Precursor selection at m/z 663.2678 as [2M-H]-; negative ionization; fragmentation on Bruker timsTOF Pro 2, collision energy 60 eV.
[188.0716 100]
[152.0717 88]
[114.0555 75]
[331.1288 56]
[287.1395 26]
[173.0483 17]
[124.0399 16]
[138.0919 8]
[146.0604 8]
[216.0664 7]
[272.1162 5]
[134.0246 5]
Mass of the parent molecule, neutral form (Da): 332.1372. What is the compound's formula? C17H20N2O5. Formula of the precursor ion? C34H39N4O10-. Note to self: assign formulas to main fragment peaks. 188.0716 C11H10NO2-; 152.0717 C8H10NO2-; 114.0555 C5H8NO2-. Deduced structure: COc1ccc(N2CC(C(=O)N3CCCC3C(=O)O)CC2=O)cc1. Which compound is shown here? (2R)-1-[1-(4-methoxyphenyl)-5-oxopyrrolidine-3-carbonyl]pyrrolidine-2-carboxylic acid.
